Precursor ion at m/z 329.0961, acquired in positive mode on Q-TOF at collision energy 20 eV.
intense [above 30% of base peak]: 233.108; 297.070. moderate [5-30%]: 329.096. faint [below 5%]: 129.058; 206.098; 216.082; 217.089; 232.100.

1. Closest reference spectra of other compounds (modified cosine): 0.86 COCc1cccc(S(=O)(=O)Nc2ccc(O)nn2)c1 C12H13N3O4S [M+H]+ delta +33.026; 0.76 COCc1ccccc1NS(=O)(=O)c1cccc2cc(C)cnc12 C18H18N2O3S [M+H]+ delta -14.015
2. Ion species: [M+H]+
3. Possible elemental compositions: C25H12O (0.0 ppm), C17H16N2O3S (+2.0 ppm), C17H13FN2O4 (+8.8 ppm), C10H17FN2O9 (-9.1 ppm), C14H12N6O4 (-9.7 ppm); 79 CHNOPSFCl formulas within 10 ppm
4. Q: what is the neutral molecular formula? C17H16N2O3S
5. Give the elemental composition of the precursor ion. C17H17N2O3S+
6. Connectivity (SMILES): c1cc2ncccc2cc1S(=O)(=O)Nc1cccc(COC)c1
